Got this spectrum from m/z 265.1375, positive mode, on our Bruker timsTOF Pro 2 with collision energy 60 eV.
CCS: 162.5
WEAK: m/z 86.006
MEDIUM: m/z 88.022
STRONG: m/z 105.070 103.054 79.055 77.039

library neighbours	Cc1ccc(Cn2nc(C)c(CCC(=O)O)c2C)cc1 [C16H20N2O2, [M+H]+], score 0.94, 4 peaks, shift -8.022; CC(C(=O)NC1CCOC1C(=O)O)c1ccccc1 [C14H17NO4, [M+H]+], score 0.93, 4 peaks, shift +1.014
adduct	[M+H]+
candidate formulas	C14H20N2OS (+2.2 ppm), C9H15F3N6 (-3.1 ppm), C16H21ClO (+8.1 ppm), C16H18F2O (-8.9 ppm); 16 CHNOPSFCl formulas within 10 ppm
formula	C14H20N2OS
precursor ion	C14H21N2OS+
fragments	105.070 C8H9+, 79.055 C6H7+, 77.039 C6H5+
smiles	CCN(Cc1ccccc1C)C(=O)C1CSCN1
name	N-ethyl-N-[(2-methylphenyl)methyl]-1,3-thiazolidine-4-carboxamide
